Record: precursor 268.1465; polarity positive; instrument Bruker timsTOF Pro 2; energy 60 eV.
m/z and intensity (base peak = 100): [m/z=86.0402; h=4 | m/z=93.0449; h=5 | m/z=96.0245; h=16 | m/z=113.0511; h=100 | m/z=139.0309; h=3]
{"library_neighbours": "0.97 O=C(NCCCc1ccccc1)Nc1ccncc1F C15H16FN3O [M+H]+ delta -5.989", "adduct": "[M+H]+", "formula": "C13H18FN3O2", "precursor_ion": "C13H19FN3O2+", "name": "1-(3-fluoropyridin-4-yl)-3-{[1-(2-methoxyethyl)cyclopropyl]methyl}urea", "smiles": "COCCC1(CNC(=O)Nc2ccncc2F)CC1"}
